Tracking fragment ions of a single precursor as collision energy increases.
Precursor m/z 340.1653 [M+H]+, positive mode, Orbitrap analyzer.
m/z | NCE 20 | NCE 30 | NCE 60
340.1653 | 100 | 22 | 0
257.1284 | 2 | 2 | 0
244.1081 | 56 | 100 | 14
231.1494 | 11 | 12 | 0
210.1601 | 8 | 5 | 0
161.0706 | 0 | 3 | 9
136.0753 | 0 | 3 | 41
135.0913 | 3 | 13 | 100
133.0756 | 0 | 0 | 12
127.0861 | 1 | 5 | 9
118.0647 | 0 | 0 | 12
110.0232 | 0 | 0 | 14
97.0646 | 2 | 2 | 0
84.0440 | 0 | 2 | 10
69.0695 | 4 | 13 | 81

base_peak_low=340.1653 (C19H22N3O3+); base_peak_high=135.0913 (C8H11N2+)
Question: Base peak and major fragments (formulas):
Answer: 244.1081 C13H14N3O2+, 231.1494 C14H19N2O+, 136.0753 C8H10NO+, 135.0913 C8H11N2+, 133.0756 C8H9N2+, 118.0647 C8H8N+, 110.0232 C5H4NO2+, 84.0440 C4H6NO+
Question: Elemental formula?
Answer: C19H21N3O3
Question: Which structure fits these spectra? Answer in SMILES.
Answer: Cc1oncc1C(=O)Nc1ccc2c(c1)N(C(=O)C1CCCC1)CC2
